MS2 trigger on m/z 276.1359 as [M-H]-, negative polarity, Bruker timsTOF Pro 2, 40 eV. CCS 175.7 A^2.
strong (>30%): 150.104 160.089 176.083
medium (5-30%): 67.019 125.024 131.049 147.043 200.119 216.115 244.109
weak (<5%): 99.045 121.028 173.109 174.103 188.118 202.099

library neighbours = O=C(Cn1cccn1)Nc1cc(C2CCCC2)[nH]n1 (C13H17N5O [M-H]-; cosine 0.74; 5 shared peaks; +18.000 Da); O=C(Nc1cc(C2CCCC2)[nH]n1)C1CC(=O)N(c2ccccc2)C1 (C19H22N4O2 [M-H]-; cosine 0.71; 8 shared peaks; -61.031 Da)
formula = C14H19N3O3
precursor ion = C14H18N3O3-
name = methyl 2-[(5-cyclopentyl-1H-pyrazol-3-yl)carbamoyl]cyclopropane-1-carboxylate
smiles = [nH]1nc(NC(=O)C2CC2C(=O)OC)cc1C1CCCC1
